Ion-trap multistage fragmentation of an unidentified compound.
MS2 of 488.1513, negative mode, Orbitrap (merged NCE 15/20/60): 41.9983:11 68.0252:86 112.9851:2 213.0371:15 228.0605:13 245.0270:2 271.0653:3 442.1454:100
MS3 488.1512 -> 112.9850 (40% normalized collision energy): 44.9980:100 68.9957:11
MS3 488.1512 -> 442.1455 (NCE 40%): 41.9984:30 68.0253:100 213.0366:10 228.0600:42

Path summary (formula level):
C24H22N7O3S- -(CH2O2)-> C23H20N7OS-
Adduct	[M+HCOO]-
Formula	C23H21N7OS
Smiles	Cc1nn(C)c2nc(-c3cccs3)cc(C(=O)NCc3ccccc3Cn3cncn3)c12
